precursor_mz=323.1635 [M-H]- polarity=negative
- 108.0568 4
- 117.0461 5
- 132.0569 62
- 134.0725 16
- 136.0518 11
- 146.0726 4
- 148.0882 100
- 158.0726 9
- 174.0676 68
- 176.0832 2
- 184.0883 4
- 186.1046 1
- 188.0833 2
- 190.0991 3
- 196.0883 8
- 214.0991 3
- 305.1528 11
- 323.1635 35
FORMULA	C17H20N6O
SMILES	Cc1cc(NCC2CCC(c3nc(C4CC4)n[nH]3)O2)c(C#N)cn1
INSTRUMENT	Orbitrap ID-X
COLLISION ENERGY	30% (normalized)
